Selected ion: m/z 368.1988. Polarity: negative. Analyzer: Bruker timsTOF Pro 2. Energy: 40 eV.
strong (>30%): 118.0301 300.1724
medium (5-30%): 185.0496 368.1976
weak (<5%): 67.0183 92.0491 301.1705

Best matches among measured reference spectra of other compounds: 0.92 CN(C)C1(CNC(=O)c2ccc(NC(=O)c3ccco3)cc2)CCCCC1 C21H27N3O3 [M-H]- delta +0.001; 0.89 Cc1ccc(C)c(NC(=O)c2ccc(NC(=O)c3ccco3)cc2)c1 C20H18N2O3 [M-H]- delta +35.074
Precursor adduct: [M-H]-
Chemical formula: C21H27N3O3
MS2 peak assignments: 300.1724 C17H22N3O2-; 185.0496 C11H7NO2-; 118.0301 C7H4NO-; 92.0491 C6H6N-; 67.0183 C4H3O-
Enter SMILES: CN(C)CC1(CNC(=O)c2ccc(NC(=O)c3ccco3)cc2)CCCC1
What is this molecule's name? N-{4-[({1-[(dimethylamino)methyl]cyclopentyl}methyl)carbamoyl]phenyl}furan-2-carboxamide
